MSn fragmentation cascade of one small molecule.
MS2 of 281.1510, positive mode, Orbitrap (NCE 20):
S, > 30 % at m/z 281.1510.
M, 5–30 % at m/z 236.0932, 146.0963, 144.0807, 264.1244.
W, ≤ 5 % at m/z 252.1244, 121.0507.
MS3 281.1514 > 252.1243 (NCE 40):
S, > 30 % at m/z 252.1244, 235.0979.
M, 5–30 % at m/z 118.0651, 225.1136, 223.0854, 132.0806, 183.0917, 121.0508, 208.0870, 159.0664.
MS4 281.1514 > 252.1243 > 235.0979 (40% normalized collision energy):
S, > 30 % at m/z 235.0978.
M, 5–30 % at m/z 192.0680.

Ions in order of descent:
C15H17N6+ -(CH3N)-> C14H14N5+ -(H3N)-> C14H11N4+
adduct: [M+H]+
formula: C15H16N6
smiles: NCCC1CN(c2ncnc3[nH]ncc23)c2ccccc21
